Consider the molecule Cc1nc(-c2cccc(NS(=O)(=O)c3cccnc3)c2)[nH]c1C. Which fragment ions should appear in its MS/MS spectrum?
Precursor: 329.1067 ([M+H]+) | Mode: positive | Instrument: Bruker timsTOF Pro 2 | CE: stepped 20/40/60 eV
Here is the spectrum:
Big peaks:
160.1000 187.1113 329.1077
Mid-size peaks:
118.0632 145.0768 159.0923 186.1034
Small peaks:
172.0878
CCS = 177.2
